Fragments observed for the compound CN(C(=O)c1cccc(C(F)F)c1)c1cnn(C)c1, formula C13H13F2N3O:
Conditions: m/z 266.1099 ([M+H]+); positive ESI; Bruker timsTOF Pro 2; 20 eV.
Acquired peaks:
-----
'266.1102','100' "C13H14F2N3O+"
'246.1037','72' "C13H13FN3O+"
'245.0966','3' "C13H12FN3O+"
'230.0844','2' "C13H11FN2O+"
'205.0774','3'
'155.0308','54' "C8H5F2O+"
'138.0657','3' "C6H8N3O+"
'137.0397','3' "C8H6FO+"
'110.0717','3' "C5H8N3+"
'95.0604','4' "C5H7N2+"
-----
